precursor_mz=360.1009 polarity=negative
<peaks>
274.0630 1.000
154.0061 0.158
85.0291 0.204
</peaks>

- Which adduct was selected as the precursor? [M-H]-
- Chemical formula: C19H20ClNO4
- Assign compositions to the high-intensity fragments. 274.0630 C15H13ClNO2-, 154.0061 C7H5ClNO-, 85.0291 C4H5O2-
- Into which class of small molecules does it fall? Benzenoids > Benzene and substituted derivatives > Phenoxyacetic acid derivatives
- Chemical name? bezafibrate
- Structure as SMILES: CC(C)(Oc1ccc(CCNC(=O)c2ccc(Cl)cc2)cc1)C(=O)O
- MS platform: Orbitrap ID-X
- CE: 30% (normalized)
